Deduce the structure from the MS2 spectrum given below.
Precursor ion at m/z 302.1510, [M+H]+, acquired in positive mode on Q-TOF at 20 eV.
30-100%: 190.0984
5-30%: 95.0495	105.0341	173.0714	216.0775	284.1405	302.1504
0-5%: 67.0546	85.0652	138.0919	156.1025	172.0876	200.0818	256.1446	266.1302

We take [M+H]+, so the intact neutral weighs 302.1510 - 1.0073 = 301.1437 Da.
A 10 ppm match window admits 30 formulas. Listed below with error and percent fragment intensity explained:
C9H25ClN5O2P +0.9 ppm, 71%
C8H21ClFN7O2 +2.6 ppm, 83%
C16H19N3O3 +3.6 ppm, 99%
C10H20N7O2P +7.0 ppm, 87%
C9H16FN9O2 +8.7 ppm, 92%
C16H19N3O3 is favoured by the fragmentation data (+3.6 ppm; RDBE 9).
Here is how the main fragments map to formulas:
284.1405 C16H18N3O2+, loss of water (H2O)
216.0775 C11H10N3O2+, loss of C5H10O
190.0984 C10H12N3O+, loss of C6H8O2
173.0714 C10H9N2O+, loss of C6H11NO2
95.0495 C6H7O+, loss of C10H13N3O2
85.0652 C5H9O+, loss of C11H11N3O2
67.0546 C5H7+, loss of C11H13N3O3
Structure: CC(NC(=O)C1(O)CCCC1)c1noc(-c2ccccc2)n1 (C16H19N3O3).
